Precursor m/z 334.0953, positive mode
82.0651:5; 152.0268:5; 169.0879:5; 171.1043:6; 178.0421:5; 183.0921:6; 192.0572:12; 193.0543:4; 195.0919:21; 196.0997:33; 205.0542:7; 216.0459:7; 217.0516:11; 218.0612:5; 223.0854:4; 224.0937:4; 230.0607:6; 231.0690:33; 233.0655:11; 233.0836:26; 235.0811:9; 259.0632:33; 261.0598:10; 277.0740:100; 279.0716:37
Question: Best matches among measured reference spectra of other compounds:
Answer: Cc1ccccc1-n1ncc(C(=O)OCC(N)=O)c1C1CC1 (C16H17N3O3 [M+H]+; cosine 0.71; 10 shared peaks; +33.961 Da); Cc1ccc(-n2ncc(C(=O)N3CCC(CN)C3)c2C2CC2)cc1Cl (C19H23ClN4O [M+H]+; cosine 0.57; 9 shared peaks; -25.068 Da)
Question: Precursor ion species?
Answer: [M+H]+
Question: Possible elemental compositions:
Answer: C16H16ClN3O3 (0.0 ppm), C11H16ClF4N3O2 (+3.9 ppm), C14H15ClF3N3O (+7.4 ppm), C14H13ClFN7 (-7.4 ppm), C12H12ClN9O (+8.1 ppm); 71 CHNOPSFCl formulas within 10 ppm
Question: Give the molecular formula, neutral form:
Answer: C16H16ClN3O3
Question: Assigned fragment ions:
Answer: 277.0740 C14H14ClN2O2+; 259.0632 C14H12ClN2O+; 233.0836 C13H14ClN2+; 231.0690 C13H12ClN2+; 217.0516 C12H10ClN2+; 205.0542 C11H10ClN2+; 196.0997 C13H12N2+; 195.0919 C13H11N2+
Question: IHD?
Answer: 10
Question: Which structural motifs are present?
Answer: ester, amide, benzene ring, pyrazole, aryl chloride
Question: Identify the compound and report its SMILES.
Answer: C1CC1c1c(C(=O)OCC(N)=O)cnn1-c1ccc(C)c(Cl)c1
Question: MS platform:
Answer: Bruker timsTOF Pro 2
Question: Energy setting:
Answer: 40 eV
Question: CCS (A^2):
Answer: 180.3
